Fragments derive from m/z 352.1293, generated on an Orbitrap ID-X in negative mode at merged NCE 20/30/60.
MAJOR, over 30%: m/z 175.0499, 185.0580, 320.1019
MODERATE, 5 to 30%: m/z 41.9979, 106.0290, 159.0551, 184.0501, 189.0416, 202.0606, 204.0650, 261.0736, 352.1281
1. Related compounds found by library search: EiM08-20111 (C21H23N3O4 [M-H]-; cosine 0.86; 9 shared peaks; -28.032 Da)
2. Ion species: [M-H]-
3. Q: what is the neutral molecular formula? C19H19N3O4
4. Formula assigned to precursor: C19H18N3O4-
5. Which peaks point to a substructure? 41.9979 = cyanate
6. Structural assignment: COC(=O)C(Cc1ccccc1)NC(=O)c1cc(C)nc2onc(C)c12
